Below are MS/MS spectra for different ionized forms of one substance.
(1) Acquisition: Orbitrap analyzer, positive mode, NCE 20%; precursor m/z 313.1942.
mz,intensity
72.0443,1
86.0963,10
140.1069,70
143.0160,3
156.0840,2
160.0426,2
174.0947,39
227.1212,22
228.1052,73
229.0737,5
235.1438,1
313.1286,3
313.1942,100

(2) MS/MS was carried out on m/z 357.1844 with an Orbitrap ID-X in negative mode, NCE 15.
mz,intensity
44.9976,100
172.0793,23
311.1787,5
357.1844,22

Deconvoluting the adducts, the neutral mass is 312.1869 from 313.1942 as [M+H]+, 312.1862 from 357.1844 as [M+HCOO]-.
Q: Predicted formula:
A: C16H28N2O2S
Q: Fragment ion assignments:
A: from the [M+HCOO]- precursor, 311.1787 C16H27N2O2S-; 172.0793 C8H14NOS-
Q: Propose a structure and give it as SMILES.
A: O=C(CCSCCC(=O)NC1CCCC1)NC1CCCC1
